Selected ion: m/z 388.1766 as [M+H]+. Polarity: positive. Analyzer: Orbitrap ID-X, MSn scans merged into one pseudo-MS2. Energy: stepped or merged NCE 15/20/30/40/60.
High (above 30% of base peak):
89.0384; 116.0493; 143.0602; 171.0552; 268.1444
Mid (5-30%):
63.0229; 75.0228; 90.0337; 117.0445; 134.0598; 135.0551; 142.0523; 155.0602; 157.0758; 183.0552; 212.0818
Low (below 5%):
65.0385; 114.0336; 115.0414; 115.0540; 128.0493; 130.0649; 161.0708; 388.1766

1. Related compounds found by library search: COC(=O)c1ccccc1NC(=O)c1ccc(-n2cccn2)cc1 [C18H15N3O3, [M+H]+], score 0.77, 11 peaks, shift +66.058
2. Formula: C22H21N5O2
3. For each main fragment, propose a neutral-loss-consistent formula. 268.1444 C16H18N3O+; 171.0552 C10H7N2O+; 143.0602 C9H7N2+; 116.0493 C8H6N+; 89.0384 C7H5+
4. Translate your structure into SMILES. N#Cc1ccnc(OCC2CCCN(C(=O)c3cccc(-n4cccn4)c3)C2)c1
